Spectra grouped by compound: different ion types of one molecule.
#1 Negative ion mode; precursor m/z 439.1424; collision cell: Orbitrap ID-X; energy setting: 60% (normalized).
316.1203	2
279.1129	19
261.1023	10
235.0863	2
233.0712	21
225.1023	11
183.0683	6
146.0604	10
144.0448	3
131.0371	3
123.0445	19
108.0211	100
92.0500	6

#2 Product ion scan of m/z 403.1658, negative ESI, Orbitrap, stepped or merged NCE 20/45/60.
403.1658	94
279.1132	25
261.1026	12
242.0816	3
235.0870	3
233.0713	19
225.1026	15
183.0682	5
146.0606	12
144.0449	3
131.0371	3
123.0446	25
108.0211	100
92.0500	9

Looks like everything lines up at 404.1730 from 439.1424 as [M+Cl]-, 404.1731 from 403.1658 as [M-H]- neutral.
1. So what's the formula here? C24H24N2O4
2. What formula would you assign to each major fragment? from the [M-H]- precursor, 279.1132 C17H15N2O2-, 233.0713 C15H9N2O-, 225.1026 C14H13N2O-, 123.0446 C7H7O2-, 108.0211 C6H4O2-
3. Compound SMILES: COc1ccc(OC(C)C(=O)Nc2ccccc2C(=O)NCc2ccccc2)cc1
